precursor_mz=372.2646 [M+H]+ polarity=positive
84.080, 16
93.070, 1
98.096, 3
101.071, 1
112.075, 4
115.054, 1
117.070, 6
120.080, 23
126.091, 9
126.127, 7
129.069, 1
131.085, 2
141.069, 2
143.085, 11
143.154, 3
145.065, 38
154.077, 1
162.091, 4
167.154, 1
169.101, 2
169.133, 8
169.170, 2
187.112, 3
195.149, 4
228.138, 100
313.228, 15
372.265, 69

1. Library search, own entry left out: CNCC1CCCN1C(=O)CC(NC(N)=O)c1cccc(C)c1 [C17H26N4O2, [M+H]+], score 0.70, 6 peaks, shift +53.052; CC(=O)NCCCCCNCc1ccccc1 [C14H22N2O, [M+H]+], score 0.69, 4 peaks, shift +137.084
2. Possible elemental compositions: C22H33N3O2 (+0.1 ppm), C12H31F2N9O2 (+1.2 ppm), C19H34FN3O3 (-3.0 ppm), C15H30FN9O (+4.3 ppm), C21H38ClNO2 (-4.8 ppm); 14 CHNOPSFCl formulas within 5 ppm
3. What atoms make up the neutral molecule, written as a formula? C22H33N3O2
4. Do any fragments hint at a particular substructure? 84.080 = tetrahydropyridinium (piperidine type)
5. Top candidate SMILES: c1cc(C(CC(=O)N2CCCC2CN2CCCCC2)NC(C)=O)ccc1C
6. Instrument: Orbitrap ID-X
7. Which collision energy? stepped or merged NCE 20/45/60
